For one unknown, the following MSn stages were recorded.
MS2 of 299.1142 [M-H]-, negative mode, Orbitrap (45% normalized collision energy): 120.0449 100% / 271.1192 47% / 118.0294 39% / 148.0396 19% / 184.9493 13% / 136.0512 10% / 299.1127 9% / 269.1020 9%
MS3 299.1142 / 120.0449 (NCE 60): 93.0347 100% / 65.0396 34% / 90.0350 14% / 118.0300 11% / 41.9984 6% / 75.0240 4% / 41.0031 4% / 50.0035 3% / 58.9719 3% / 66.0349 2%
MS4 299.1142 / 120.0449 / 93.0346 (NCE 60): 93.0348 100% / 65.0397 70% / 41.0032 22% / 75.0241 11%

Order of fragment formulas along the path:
C15H15N4O3-, minus C8H9N3O2 gives C7H6NO-, minus CHN gives C6H5O-
Formula: C15H16N4O3
Smiles: CC(C)n1cc(NC(=O)c2ccc3c(c2)NC(=O)CO3)cn1
